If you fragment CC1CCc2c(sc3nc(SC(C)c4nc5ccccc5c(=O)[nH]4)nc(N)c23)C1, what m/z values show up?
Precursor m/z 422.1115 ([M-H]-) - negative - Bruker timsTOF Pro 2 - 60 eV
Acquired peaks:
149.030 [22], 164.054 [61]
169.041 [18], 171.057 [100] "C10H7N2O-"
174.014 [38] "C8H4N3S-", 177.012 [7]
190.057 [42] "C10H10N2S-", 216.061 [29] "C11H10N3S-"
CCS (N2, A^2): 205.4
